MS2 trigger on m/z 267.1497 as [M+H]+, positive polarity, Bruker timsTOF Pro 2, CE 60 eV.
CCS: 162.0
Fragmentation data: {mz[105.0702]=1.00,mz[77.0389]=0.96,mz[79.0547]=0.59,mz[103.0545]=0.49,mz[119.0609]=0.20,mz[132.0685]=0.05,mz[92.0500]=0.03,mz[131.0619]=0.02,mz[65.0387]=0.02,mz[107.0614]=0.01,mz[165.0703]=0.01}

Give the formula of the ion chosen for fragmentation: C17H19N2O+
Note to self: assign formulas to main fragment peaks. 119.0609 C7H7N2+; 105.0702 C8H9+; 103.0545 C8H7+; 79.0547 C6H7+; 77.0389 C6H5+
Neutral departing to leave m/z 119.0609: C10H12O
Substructure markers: 77.0389 = phenyl
From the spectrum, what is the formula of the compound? C17H18N2O
Resolved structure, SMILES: Cc1cccc(CN2CCC(=O)Nc3ccccc32)c1
